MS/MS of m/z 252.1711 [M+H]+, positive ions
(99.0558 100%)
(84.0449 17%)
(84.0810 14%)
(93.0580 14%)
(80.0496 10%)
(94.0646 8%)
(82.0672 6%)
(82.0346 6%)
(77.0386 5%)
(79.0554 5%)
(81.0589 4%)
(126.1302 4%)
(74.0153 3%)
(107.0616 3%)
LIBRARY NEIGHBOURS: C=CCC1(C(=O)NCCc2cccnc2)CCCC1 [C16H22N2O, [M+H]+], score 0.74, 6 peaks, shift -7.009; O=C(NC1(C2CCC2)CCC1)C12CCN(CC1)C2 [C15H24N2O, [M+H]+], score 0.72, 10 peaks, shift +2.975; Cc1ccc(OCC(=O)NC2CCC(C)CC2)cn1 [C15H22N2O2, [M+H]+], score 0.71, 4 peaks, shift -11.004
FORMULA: C13H21N3O2
PRECURSOR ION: C13H22N3O2+
FRAGMENTS: 99.0558 C4H7N2O+; 94.0646 C6H8N+; 93.0580 C6H7N+; 84.0810 C5H10N+; 84.0449 C4H6NO+; 80.0496 C5H6N+; 79.0554 C6H7+; 77.0386 C6H5+
SMILES: NC(=O)NC1(C(=O)N(C2CCC2)C2CCC2)CC1
INSTRUMENT: Bruker timsTOF Pro 2
COLLISION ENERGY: 60 eV
CCS: 156.5
